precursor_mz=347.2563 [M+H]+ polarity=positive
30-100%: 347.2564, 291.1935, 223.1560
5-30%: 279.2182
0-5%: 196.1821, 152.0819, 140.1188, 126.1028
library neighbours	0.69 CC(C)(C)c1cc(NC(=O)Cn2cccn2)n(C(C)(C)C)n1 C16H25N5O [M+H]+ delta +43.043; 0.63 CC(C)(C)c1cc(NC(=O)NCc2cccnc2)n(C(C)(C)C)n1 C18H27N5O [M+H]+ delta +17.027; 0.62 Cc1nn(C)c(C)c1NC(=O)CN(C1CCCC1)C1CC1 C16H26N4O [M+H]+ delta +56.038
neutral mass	346.2481
formula	C18H30N6O
precursor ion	C18H31N6O+
fragments	291.1935 C14H23N6O+, 279.2182 C15H27N4O+, 223.1560 C11H19N4O+
groups	urea, imidazole, pyrazole
smiles	CC(C)(C)c1cc(NC(=O)NCCCn2ccnc2)n(C(C)(C)C)n1
instrument	Bruker timsTOF Pro 2
collision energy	20 eV
ccs	197.2
